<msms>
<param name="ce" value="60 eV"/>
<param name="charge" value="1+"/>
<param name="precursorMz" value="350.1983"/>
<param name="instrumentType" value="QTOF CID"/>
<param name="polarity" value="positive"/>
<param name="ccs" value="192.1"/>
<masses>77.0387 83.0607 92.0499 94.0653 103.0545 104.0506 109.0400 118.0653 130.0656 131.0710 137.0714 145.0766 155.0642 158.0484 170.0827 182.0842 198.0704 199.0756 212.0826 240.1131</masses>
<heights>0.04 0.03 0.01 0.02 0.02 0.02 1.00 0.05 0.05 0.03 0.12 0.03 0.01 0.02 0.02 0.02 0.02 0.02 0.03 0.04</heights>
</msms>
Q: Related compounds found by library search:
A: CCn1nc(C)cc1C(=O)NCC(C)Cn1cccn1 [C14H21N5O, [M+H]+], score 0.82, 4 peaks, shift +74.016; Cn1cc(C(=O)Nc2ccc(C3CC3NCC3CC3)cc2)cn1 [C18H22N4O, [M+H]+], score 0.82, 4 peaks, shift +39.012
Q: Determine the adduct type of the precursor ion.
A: [M+H]+
Q: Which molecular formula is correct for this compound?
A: C20H23N5O
Q: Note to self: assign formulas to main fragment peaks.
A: 137.0714 C7H9N2O+, 109.0400 C5H5N2O+, 77.0387 C6H5+
Q: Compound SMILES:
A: CCn1nc(C)cc1C(=O)Nc1c(C)c(C2CC2)nn1-c1ccccc1
